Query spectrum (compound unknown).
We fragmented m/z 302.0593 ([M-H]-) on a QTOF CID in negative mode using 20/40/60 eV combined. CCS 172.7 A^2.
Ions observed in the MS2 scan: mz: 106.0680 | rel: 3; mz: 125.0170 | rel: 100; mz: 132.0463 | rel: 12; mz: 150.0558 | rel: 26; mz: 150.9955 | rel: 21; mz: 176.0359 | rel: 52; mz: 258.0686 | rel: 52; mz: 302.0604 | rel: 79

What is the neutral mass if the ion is [M-H]-? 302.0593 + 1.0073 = 303.0666 Da.
Mass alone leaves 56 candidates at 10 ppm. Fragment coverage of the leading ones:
C11H11F2N3O5 -0.3 ppm, 100%
C8H14N7O2PS -0.5 ppm, 100%
C16H14ClNO3 +1.2 ppm, 100%
C15H14NO4P +1.8 ppm, 100%
C12H15FNO5P -2.0 ppm, 100%
No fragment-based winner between C16H14ClNO3 and C11H11F2N3O5; C16H14ClNO3 is assigned (+1.2 ppm, RDBE 10).
Proposed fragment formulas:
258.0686 C15H13ClNO-, loss of carbon dioxide (CO2)
176.0359 C9H6NO3-, loss of C7H7Cl
150.9955 C8H4ClO-, loss of C8H9NO2
150.0558 C8H8NO2-, loss of C8H5ClO
125.0170 C7H6Cl-, loss of C9H7NO3
Likely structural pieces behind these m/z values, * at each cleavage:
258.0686 *c1ccc(C)c(NC(=O)Cc2cccc(Cl)c2)c1
176.0359 *C(=O)Nc1cc(C(=O)O)ccc1C
150.9955 *C(=O)Cc1cccc(Cl)c1
150.0558 *Nc1cc(C(=O)O)ccc1C
The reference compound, Cc1ccc(C(=O)O)cc1NC(=O)Cc1cccc(Cl)c1, has the formula C16H14ClNO3.
